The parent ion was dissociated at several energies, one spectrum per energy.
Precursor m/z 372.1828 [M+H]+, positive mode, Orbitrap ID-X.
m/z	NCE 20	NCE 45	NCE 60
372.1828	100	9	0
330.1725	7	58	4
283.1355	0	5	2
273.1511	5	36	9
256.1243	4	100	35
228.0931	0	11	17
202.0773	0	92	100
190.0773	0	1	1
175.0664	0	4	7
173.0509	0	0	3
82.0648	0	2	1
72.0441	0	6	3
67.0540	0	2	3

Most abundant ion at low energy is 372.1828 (C19H23FN5O2+); at high energy it is 202.0773 (C11H9FN3+).
{"formula": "C19H22FN5O2", "smiles": "CC(=O)NCC(=O)NC1CCN(c2ccc(-c3cccc(F)c3)nn2)CC1"}
